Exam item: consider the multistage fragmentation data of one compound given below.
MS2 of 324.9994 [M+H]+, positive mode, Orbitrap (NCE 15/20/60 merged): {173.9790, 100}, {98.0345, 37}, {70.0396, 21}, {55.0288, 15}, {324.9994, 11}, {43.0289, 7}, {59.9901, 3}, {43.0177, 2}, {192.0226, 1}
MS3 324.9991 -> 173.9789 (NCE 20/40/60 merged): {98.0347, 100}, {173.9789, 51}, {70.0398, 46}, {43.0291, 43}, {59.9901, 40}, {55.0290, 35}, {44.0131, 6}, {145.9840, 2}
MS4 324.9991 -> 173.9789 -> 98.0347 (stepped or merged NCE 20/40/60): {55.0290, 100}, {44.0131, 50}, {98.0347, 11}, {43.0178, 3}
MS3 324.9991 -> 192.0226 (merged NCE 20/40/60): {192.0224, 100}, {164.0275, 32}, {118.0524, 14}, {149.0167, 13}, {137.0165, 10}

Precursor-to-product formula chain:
C10H9N6OS3+ -(C6H5N3S)-> C4H4N3OS2+
C10H9N6OS3+ -(C2H3N3S2)-> C8H6N3OS+
1. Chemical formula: C10H8N6OS3
2. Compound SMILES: n1nc(N)sc1SCC(=O)Nc1cccc2nsnc12
